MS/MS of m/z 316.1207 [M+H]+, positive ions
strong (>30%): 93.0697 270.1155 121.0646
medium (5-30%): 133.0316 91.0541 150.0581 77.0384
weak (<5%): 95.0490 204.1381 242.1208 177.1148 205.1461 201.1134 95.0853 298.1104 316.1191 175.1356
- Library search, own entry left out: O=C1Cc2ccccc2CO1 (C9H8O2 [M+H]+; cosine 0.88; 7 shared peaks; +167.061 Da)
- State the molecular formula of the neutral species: C14H21NO5S
- Identify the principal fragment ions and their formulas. 270.1155 C13H20NO3S+; 133.0316 C5H9O2S+; 121.0646 C8H9O+; 93.0697 C7H9+; 91.0541 C7H7+
- What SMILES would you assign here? O=C(O)C1(C(=O)NCC2CCS(=O)(=O)C2)CC2(CCC2)C1
- Instrument: Orbitrap ID-X
- CE: NCE 30%
